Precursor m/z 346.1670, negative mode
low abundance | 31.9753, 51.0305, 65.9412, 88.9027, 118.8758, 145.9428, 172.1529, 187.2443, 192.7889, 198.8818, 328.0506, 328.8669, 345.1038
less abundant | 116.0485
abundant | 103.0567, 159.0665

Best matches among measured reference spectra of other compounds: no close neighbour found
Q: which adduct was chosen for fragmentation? [M-H]-
Formula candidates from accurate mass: C20H21N5O (-1.0 ppm), C13H27F2NO7 (-3.7 ppm), C14H23F2N5O3 (-7.5 ppm); 37 CHNOPSFCl formulas within 10 ppm
Molecular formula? C20H21N5O
For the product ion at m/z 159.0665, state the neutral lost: C12H13NO
What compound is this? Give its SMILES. Cc1ccc(-c2nnn(CC(=O)NC3CC3c3ccccc3C)n2)cc1
Instrument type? Bruker timsTOF Pro 2
Collision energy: 40 eV
Collision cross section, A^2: 208.7
